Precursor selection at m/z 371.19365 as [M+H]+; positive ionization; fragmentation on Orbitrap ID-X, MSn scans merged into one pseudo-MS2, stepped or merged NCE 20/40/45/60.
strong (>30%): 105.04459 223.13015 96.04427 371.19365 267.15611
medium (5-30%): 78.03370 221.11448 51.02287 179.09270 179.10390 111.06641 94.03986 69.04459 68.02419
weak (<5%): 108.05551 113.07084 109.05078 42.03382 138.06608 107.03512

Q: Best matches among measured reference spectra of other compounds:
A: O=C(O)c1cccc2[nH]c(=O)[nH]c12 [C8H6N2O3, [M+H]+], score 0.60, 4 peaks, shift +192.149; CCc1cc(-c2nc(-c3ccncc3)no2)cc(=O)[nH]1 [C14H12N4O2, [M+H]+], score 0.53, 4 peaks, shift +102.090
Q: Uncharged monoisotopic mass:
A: 370.1866
Q: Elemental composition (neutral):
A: C17H22N8O2
Q: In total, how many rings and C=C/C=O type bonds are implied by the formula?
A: 11
Q: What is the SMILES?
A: C(=NNc1nc(N2CCOCC2)nc(N2CCOCC2)n1)c1ccccn1
Q: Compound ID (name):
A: 2,4-di(morpholin-4-yl)-6-((2E)-2-(pyridin-2-ylmethylidene)hydrazinyl)-1,3,5-triazine
